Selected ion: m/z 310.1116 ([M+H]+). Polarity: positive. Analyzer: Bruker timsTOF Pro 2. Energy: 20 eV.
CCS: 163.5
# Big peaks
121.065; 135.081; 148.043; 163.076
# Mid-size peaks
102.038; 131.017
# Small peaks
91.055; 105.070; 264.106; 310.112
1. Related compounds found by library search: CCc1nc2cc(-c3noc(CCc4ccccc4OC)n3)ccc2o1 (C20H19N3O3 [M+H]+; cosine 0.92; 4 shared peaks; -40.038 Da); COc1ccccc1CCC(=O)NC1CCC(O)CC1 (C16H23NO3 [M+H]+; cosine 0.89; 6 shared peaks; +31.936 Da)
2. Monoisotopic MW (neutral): 309.1035
3. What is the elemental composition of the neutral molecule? C15H19NO4S
4. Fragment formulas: 163.076 C10H11O2+, 148.043 C5H10NO2S+, 135.081 C9H11O+, 131.017 C5H7O2S+, 121.065 C8H9O+
5. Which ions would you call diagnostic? 91.055 = benzyl/tropylium
6. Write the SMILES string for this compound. COc1ccccc1CCC(=O)NC1(C(=O)O)CCSC1
